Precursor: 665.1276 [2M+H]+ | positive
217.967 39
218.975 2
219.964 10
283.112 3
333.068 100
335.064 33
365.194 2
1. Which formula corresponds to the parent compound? C13H17ClN2O4S
2. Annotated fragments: 217.967 C7H5ClNO3S+
3. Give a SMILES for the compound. CCC1COCCN1C(=O)c1ccc(S(N)(=O)=O)c(Cl)c1
4. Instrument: Bruker timsTOF Pro 2
5. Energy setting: 40 eV
6. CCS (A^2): 238.6
